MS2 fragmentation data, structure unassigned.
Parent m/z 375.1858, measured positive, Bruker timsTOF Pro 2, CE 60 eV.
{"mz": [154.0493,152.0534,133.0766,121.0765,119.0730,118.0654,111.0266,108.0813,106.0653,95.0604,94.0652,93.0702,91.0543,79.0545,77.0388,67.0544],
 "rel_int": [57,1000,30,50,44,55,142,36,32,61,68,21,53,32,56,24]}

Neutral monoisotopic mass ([M+H]+): 375.1858 - 1.0073 = 374.1785 Da
Within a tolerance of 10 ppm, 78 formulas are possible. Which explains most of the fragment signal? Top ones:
C12H26N10S2 +0.5 ppm, 97%
C16H27FN4O3S -0.7 ppm, 100%
C19H26N4O2S +2.3 ppm, 100%
C14H27ClN8S +4.6 ppm, 97%
Result: C19H26N4O2S (+2.3 ppm, RDBE 9). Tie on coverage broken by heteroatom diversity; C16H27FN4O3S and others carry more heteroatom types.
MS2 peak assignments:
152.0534 C8H10NS+, loss of C11H17N3O2
118.0654 C8H8N+, loss of C11H19N3O2S
95.0604 C5H7N2+, loss of C14H20N2O2S
94.0652 C6H8N+, loss of C13H19N3O2S
77.0388 C6H5+, loss of C13H22N4O2S
Final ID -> CN(Cc1nc2c(s1)CCCC2)C(=O)C1CCCOC1c1ccnn1C | C19H26N4O2S
Exact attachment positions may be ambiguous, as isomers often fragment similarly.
